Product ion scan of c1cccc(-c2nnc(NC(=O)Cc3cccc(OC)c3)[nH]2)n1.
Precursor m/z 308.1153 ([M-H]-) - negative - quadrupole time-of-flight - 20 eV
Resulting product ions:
major:
160.063 [C7H6N5-],308.116 [C16H14N5O2-]
moderate:
147.045 [C9H7O2-],186.042 [C8H4N5O-]
Ion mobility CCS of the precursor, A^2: 171.3
